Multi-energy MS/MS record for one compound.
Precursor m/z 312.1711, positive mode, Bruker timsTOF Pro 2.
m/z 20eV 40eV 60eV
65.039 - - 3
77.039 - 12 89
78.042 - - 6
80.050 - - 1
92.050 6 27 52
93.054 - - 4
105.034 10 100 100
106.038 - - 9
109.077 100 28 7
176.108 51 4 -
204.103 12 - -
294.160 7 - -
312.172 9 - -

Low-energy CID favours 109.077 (C6H9N2+), whereas high-energy CID favours 105.034 (C7H5O+).
1. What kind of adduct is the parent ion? [M+H]+
2. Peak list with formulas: 204.103 C12H14NO2+; 176.108 C11H14NO+; 109.077 C6H9N2+; 105.034 C7H5O+; 92.050 C6H6N+; 77.039 C6H5+
3. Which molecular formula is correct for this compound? C18H21N3O2
4. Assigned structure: c1cccnc1CNC(=O)C(NC(=O)c1ccccc1)C(C)C
